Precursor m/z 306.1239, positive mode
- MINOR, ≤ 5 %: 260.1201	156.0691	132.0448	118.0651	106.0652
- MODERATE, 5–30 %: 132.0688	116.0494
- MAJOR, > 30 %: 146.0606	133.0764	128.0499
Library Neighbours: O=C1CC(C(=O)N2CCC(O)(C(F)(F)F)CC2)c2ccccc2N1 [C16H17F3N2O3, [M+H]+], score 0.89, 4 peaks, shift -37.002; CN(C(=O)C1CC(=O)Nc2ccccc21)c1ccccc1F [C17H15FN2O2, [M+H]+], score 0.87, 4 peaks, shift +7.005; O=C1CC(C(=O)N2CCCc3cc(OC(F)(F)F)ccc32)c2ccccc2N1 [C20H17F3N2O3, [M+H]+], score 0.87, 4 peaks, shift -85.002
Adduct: [M+H]+
Neutral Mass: 305.1164
Formula: C18H15N3O2
Fragments: 146.0606 C9H8NO+; 133.0764 C8H9N2+; 128.0499 C9H6N+
Smiles: O=C1CC(C(=O)Nc2ccc3[nH]ccc3c2)c2ccccc2N1
Instrument: Bruker timsTOF Pro 2
Collision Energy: 40 eV
Ccs: 173.1
